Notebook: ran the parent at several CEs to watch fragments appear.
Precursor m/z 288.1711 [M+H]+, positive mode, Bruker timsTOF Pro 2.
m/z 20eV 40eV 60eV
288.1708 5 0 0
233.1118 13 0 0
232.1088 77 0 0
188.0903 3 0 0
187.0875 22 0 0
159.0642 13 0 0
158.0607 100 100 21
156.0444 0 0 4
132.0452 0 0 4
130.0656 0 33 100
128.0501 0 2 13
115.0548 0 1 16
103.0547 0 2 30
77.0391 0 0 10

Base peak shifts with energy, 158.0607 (C10H8NO+) first, then 130.0656 (C9H8N+) at the top of the ramp.
- Exercise: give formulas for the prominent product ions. 232.1088 C12H14N3O2+, 187.0875 C11H11N2O+, 158.0607 C10H8NO+, 130.0656 C9H8N+, 128.0501 C9H6N+, 77.0391 C6H5+
- Deduce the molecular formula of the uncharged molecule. C16H21N3O2
- Best-matching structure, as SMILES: CC(C)(C)N(CC(N)=O)Cc1cc2ccccc2[nH]c1=O
